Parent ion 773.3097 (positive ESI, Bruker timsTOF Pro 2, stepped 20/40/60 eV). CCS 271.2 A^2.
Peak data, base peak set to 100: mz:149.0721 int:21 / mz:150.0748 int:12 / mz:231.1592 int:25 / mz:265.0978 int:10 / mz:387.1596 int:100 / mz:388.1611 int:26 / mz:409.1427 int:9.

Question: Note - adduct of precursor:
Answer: [2M+H]+
Question: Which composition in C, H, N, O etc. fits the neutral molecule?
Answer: C20H23ClN4O2
Question: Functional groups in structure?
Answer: amide, benzene ring, pyrazole, aryl chloride
Question: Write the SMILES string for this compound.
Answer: O=C(c1ccc(Cl)cc1)N1CCCN(C(=O)c2[nH]nc3c2CCCC3)CC1
